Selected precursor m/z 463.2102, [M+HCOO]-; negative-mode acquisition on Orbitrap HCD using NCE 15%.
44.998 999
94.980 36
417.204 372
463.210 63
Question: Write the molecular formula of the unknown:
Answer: C23H26N6O2
Question: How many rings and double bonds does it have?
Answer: 14
Question: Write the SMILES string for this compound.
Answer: C1(NC(=O)c2ccc(C)c(N3CCCC3=O)c2)CCN(c2nnc3ccccn23)CC1
Question: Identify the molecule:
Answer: 4-METHYL-3-(2-OXOPYRROLIDIN-1-YL)-N-(1-{[1,2,4]TRIAZOLO[4,3-A]PYRIDIN-3-YL}PIPERIDIN-4-YL)BENZAMIDE
